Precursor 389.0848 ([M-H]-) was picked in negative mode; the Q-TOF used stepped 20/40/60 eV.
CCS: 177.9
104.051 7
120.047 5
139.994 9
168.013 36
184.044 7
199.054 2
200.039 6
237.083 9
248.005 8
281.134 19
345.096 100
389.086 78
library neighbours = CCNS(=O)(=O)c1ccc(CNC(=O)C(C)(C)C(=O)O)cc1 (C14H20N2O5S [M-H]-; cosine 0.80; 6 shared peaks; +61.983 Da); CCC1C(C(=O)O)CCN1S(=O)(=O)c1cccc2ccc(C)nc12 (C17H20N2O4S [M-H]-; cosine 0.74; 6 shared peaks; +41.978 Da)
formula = C15H22N2O6S2
groups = carboxylic acid; sulfonamide; benzene ring; piperidine
smiles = CC1CC(C(=O)O)CN(S(=O)(=O)c2ccc(S(=O)(=O)N(C)C)cc2)C1
name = 1-[4-(dimethylsulfamoyl)benzenesulfonyl]-5-methylpiperidine-3-carboxylic acid
